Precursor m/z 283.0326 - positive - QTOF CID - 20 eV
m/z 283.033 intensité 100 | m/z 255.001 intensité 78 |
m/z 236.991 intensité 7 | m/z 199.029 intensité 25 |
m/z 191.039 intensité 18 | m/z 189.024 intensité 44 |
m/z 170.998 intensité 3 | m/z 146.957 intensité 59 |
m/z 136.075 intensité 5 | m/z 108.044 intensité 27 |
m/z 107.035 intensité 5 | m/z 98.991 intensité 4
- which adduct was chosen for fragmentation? [M+H]+
- Neutral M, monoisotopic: 282.0245
- Give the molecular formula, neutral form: C10H10N4O2S2
- 2D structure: CCn1ncc(C#N)c1NS(=O)(=O)c1cccs1
